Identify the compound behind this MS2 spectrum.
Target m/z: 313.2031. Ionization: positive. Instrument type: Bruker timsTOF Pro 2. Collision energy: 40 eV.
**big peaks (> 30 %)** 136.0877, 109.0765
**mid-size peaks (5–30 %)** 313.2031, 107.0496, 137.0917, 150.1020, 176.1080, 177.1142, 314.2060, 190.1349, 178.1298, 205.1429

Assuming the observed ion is [M+H]+, M is 313.2031 - 1.0073 = 312.1958 Da.
Note: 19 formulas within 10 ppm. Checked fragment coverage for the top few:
C15H25FN4O2 -1.1 ppm, 88%
C18H24N4O +2.6 ppm, 88%
C16H29N2O2P -2.7 ppm, 85%
C15H28N4OS -8.2 ppm, 88%
Result: C18H24N4O (+2.6 ppm, RDBE 9). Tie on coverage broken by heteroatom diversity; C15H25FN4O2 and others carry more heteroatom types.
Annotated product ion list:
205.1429 C11H17N4+, loss of C7H8O
190.1349 C11H16N3+, loss of C7H9NO
177.1142 C9H13N4+, loss of C9H12O
176.1080 C11H14NO+, loss of C7H11N3
150.1020 C8H12N3+, loss of C10H13NO
136.0877 C7H10N3+, loss of C11H15NO
109.0765 C6H9N2+, loss of C12H16N2O
107.0496 C7H7O+, loss of C11H18N4
Parts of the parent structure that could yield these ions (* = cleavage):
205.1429 *NC1CCN(c2cc(CC)ncn2)CC1
190.1349 *C1CCN(c2cc(CC)ncn2)CC1
177.1142 *NC1CCN(c2cc(*)ncn2)CC1
109.0765 *c1cc(CC)ncn1
Structure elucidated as CCc1cc(N2CCC(NCc3cccc(O)c3)CC2)ncn1; its formula is C18H24N4O.
